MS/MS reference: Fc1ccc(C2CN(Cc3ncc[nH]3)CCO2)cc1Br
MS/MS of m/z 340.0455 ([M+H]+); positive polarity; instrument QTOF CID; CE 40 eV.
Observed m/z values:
major (30-100%)	81.0451 [C4H5N2+] / 274.0063 / 241.9982 [C10H10BrFN+] / 272.0093 [C11H12BrFNO+] / 148.0557 [C9H7FN+] / 260.0087 [C10H12BrFNO+] / 122.0530 [C8H7F+]
moderate (5-30%)	163.0793 [C10H10FN+] / 200.9721 [C8H7BrF+]
